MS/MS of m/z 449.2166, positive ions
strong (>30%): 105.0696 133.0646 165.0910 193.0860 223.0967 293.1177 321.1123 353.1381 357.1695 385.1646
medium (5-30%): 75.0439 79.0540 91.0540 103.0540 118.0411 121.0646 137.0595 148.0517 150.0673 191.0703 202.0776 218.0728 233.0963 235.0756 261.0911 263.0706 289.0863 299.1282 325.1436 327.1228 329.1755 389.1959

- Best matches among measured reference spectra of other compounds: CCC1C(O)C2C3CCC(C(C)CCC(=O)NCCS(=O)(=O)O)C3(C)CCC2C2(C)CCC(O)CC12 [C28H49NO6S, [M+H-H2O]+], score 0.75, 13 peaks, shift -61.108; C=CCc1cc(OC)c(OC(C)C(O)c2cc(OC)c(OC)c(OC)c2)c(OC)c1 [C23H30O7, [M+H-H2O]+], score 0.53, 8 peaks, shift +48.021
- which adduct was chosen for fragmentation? [M+H]+
- Possible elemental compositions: C24H32O8 (-0.9 ppm), C17H29FN6O7 (+2.6 ppm), C25H36O3S2 (-2.8 ppm), C15H26F2N10O4 (-3.0 ppm), C26H26F2N4O (+4.1 ppm); 83 CHNOPSFCl formulas within 5 ppm
- What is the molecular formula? C24H32O8
- Determine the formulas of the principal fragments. 385.1646 C22H25O6+, 357.1695 C21H25O5+, 353.1381 C21H21O5+, 223.0967 C12H15O4+, 193.0860 C11H13O3+
- What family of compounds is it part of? Organic oxygen compounds > Organooxygen compounds
- Natural-product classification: Shikimates and Phenylpropanoids; Lignans; Neolignans
- Canonical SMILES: C=CCC12C=C(OC)C(=O)C(OC)(OC)C1C1C(C=CC)=CC2(OC)C(=O)C1(OC)OC
- Compound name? Isoasatone A
- Most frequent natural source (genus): Asarum
- Instrument: Orbitrap ID-X, MSn scans merged into one pseudo-MS2
- CE: NCE 15/20/40/60 merged
